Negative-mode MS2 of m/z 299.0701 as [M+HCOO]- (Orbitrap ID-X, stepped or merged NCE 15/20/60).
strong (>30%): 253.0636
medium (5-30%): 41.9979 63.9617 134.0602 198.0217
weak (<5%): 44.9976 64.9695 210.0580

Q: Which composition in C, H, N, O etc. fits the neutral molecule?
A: C11H14N2O3S
Q: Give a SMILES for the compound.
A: Cc1ccc(S(=O)(=O)NC2CC2)cc1C(N)=O
